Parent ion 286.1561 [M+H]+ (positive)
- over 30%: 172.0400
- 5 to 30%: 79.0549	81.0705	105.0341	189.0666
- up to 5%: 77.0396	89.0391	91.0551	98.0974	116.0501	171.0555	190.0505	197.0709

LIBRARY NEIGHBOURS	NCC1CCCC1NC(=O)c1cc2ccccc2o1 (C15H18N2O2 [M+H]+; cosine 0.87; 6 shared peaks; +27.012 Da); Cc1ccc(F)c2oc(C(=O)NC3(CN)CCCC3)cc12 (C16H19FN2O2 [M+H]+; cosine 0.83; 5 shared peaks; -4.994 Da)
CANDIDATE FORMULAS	C15H24ClNO2 (-2.6 ppm), C8H21ClFN7O (+2.8 ppm), C16H19N3O2 (+3.8 ppm); 21 CHNOPSFCl formulas within 10 ppm
FORMULA	C16H19N3O2
FRAGMENTS	189.0666 C10H9N2O2+, 172.0400 C10H6NO2+, 116.0501 C8H6N+, 105.0341 C7H5O+, 81.0705 C6H9+, 79.0549 C6H7+, 77.0396 C6H5+
DIAGNOSTIC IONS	77.0396 = phenyl
SMILES	NC1CCC(NC(=O)c2cc(-c3ccccc3)on2)CC1
INSTRUMENT	Bruker timsTOF Pro 2
COLLISION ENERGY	40 eV
CCS	175.8
